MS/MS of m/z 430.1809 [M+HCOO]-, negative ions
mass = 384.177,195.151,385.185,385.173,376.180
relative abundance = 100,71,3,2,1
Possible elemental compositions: C21H27N3O2S (+0.8 ppm), C20H29ClFNO3 (+1.8 ppm), C19H32NO3PS (-3.5 ppm), C21H24FN3O3 (+6.6 ppm); 74 CHNOPSFCl formulas within 10 ppm. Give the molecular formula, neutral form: C21H27N3O2S. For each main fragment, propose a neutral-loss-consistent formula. 384.177 C21H26N3O2S-; 195.151 C11H19N2O-. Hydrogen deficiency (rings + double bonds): 10. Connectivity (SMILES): CC(=O)N1CCN(C(=O)NCc2csc3ccccc23)CC12CCCCC2. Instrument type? Bruker timsTOF Pro 2. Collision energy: 20 eV. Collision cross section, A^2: 203.5.
